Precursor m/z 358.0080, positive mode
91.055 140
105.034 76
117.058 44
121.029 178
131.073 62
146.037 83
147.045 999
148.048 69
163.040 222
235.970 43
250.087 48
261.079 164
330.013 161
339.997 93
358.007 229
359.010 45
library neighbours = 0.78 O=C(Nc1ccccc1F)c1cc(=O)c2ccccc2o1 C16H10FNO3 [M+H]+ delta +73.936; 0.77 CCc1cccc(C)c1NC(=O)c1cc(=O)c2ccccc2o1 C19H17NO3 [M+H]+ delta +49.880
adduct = [M+H]+
formula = C17H12BrNO3
fragments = 330.013 C16H13BrNO2+; 261.079 C17H11NO2+; 147.045 C9H7O2+
groups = amide; benzene ring; aryl bromide
smiles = Cc1cc(Br)ccc1NC(=O)c1cc(=O)c2ccccc2o1
name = N-(4-bromo-2-methylphenyl)-4-oxo-4H-chromene-2-carboxamide
instrument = Bruker timsTOF Pro 2
collision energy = 40 eV
ccs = 178.0
